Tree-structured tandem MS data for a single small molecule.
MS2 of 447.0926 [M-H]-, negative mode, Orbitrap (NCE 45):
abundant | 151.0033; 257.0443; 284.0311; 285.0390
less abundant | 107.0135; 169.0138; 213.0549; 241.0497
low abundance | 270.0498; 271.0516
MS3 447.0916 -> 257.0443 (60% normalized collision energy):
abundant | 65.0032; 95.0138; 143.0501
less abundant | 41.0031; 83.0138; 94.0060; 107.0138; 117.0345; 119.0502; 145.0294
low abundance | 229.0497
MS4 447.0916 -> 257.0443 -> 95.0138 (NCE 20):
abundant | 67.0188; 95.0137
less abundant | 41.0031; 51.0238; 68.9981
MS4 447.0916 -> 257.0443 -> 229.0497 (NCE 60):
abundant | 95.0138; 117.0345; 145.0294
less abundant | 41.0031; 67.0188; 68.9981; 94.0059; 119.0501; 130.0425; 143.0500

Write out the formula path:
C21H19O11- -(C7H10O6)-> C14H9O5- -(C9H6O3)-> C5H3O2-
C21H19O11- -(C7H10O6)-> C14H9O5- -(CO)-> C13H9O4-
FORMULA	C21H20O11
CLASS	Flavonoids / Flavonoid glycosides
NP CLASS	Shikimates and Phenylpropanoids > Flavonoids
SMILES	O=c1c(O)c(-c2ccc(O)cc2)oc2cc(OC3OC(CO)C(O)C(O)C3O)cc(O)c12
